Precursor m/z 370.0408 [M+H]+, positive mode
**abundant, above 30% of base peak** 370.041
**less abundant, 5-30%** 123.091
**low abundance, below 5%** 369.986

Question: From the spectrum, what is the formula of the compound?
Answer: C14H16IN3O
Question: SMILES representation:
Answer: CCn1nc(C)c(NC(=O)c2cccc(I)c2)c1C
Question: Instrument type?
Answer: Orbitrap ID-X
Question: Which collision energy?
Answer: 20% (normalized)
